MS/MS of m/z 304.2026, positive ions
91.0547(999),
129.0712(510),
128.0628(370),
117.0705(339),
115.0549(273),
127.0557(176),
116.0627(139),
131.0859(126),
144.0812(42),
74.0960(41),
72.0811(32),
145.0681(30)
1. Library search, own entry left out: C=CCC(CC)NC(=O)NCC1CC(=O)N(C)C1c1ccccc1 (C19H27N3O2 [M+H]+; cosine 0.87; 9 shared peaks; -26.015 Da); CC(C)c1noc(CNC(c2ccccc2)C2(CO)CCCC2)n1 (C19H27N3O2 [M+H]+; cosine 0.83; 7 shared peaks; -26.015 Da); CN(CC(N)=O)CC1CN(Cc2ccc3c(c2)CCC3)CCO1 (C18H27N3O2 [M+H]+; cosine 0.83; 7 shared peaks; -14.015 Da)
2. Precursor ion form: [M+H]+
3. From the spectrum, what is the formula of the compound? C17H25N3O2
4. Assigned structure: CC(C)N(C)C(=O)NCC1CC(=O)N(C)C1c1ccccc1
5. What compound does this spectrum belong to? 3-methyl-1-[(1-methyl-5-oxo-2-phenylpyrrolidin-3-yl)methyl]-3-(propan-2-yl)urea
6. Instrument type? Bruker timsTOF Pro 2
7. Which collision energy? 60 eV
8. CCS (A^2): 174.9
